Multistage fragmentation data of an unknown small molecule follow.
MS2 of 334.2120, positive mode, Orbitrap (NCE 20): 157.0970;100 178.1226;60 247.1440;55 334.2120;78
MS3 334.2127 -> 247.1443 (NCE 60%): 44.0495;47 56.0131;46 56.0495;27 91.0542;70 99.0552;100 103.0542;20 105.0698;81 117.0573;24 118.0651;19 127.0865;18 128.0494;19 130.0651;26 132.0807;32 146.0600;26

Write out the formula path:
C18H28N3O3+ -(C4H9NO)-> C14H19N2O2+
adduct: [M+H]+
formula: C18H27N3O3
smiles: O=C(NCCN1CCOCC1)N1CCCOC(c2ccccc2)C1
